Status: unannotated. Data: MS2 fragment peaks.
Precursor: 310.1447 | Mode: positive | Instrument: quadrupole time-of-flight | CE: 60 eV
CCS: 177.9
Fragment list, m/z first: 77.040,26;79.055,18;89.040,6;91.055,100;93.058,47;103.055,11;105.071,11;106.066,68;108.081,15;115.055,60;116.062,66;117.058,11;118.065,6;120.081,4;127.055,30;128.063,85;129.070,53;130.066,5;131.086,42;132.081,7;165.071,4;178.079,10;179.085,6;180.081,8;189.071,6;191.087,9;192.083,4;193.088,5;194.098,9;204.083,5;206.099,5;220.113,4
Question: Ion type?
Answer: [M+H]+
Question: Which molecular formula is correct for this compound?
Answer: C19H19NO3
Question: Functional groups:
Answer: carboxylic acid, amide, benzene ring
Question: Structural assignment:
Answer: c1(CC(=O)Nc2cccc(CC(=O)O)c2)cccc(C2CC2)c1
